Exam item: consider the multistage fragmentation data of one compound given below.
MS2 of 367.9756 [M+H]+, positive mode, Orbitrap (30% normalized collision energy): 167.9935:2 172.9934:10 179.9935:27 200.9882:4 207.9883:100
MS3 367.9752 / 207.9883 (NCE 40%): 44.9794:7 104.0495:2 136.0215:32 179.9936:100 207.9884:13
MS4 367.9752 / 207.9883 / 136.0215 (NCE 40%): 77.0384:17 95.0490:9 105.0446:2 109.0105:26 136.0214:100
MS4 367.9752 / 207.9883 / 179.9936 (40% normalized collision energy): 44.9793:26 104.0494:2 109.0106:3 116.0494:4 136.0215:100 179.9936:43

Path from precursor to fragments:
C14H11ClN3OS3+, minus C5H5ClN2S gives C9H6NOS2+, minus C2OS gives C7H6NS+
C14H11ClN3OS3+, minus C5H5ClN2S gives C9H6NOS2+, minus CO gives C8H6NS2+
formula	C14H10ClN3OS3
smiles	O=C(CSc1nc2ccccc2s1)NN=Cc1ccc(Cl)s1
name	2-(1,3-benzothiazol-2-ylsulfanyl)-N'-[(E)-(5-chlorothiophen-2-yl)methylidene]acetohydrazide
